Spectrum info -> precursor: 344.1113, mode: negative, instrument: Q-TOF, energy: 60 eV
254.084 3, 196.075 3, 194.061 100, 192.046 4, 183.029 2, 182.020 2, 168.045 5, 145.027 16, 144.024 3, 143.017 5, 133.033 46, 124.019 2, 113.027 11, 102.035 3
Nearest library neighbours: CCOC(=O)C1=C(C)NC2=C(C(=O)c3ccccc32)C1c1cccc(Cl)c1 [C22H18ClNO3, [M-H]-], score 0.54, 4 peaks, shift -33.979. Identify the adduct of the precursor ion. [M-H]-. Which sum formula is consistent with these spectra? C16H18F3NO4. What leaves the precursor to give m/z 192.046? C6H10F2O2. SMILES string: COC(=O)C(NC(=O)C1CCOCC1)c1ccccc1C(F)(F)F.
